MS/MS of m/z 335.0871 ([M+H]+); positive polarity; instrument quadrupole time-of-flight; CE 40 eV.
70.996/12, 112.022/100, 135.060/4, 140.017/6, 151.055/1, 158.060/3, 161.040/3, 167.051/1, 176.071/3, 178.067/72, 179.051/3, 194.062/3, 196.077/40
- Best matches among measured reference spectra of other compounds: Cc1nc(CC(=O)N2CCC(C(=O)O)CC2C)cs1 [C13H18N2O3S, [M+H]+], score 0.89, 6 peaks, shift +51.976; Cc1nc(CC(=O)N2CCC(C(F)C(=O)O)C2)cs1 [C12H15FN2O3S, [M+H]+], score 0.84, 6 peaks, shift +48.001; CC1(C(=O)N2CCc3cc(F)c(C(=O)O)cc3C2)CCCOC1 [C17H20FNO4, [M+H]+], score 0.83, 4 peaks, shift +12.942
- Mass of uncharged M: 334.0787
- Molecular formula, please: C16H15FN2O3S
- Translate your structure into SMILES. Cc1nc(CC(=O)N2CCc3c(F)ccc(C(=O)O)c3C2)cs1
